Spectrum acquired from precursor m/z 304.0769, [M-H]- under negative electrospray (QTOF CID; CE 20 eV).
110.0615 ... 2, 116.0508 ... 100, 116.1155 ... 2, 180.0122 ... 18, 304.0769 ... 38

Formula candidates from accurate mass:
C14H15N3O3S (+2.5 ppm), C9H22Cl2N3O2P (+4.9 ppm), C8H18Cl2FN5O2 (+6.6 ppm), C15H16NO4P (+8.1 ppm), C11H19N3O3S2 (-8.5 ppm); 52 CHNOPSFCl formulas within 10 ppm
Which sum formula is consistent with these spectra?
C14H15N3O3S
Annotate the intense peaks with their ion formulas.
180.0122 C8H6NO2S-, 116.0508 C8H6N-
Resolved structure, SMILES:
CC(C)c1cc(NS(=O)(=O)Cc2ccc(C#N)cc2)no1
